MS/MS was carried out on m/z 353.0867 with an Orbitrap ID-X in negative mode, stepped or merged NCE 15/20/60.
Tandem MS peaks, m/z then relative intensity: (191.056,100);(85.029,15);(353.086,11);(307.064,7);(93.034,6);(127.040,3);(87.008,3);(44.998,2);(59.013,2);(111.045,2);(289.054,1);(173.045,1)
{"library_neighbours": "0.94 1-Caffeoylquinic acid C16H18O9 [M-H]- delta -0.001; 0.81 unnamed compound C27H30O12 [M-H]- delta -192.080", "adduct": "[M-H]-", "candidate_formulas": "C11H19ClN4O7 (-0.7 ppm), C11H12F2N10S (+1.3 ppm), C16H18O9 (-3.1 ppm), C10H22ClF2N2O5P (+4.8 ppm); 59 CHNOPSFCl formulas within 5 ppm", "formula": "C16H18O9", "fragments": "191.056 C7H11O6-, 93.034 C6H5O-, 85.029 C4H5O2-", "neutral_losses": "C9H6O3 (a caffeoyl unit) to 191.056", "class": "Alcohols and polyols", "smiles": "O=C(C=Cc1ccc(O)c(O)c1)OC1CC(O)(C(=O)O)CC(O)C1O", "reported_from": "Malus pumila, Malus domestica, Hypericum perforatum, among others"}
